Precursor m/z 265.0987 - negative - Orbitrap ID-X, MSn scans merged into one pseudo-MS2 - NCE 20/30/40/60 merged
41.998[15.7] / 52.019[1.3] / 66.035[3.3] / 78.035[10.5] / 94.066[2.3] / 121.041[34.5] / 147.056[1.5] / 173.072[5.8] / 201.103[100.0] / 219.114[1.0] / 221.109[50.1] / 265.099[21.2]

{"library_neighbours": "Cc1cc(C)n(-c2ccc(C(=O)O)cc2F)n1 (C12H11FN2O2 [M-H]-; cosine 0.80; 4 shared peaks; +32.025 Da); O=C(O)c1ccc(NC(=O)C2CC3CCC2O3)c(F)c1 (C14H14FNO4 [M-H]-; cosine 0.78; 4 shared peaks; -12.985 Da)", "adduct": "[M-H]-", "neutral_mass": "266.1067", "candidate_formulas": "C9H14N8S (-0.9 ppm), C10H20Cl2N4 (-2.0 ppm), C13H15FN2O3 (-2.6 ppm); 12 CHNOPSFCl formulas within 5 ppm", "formula": "C13H15FN2O3", "fragments": "221.109 C12H14FN2O-, 201.103 C12H13N2O-, 121.041 C6H5N2O-, 78.035 C5H4N-, 41.998 CNO-", "neutral_losses": "CO2 (carbon dioxide) to 221.109", "smiles": "N(C(=O)c1cncc(C(=O)O)c1)C1CCCCC1F"}
